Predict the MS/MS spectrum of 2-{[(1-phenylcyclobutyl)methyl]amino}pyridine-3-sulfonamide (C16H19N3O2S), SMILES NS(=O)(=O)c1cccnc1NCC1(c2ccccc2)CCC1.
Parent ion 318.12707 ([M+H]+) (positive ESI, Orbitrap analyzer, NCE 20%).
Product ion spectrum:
large (> 30 %): [91.05418 [C7H7+] 145.10122 [C11H13+] 318.12715 [C16H20N3O2S+]]
medium (5–30 %): [67.05419 [C5H7+] 174.03337 [C5H8N3O2S+]]
small (≤ 5 %): [175.01738]
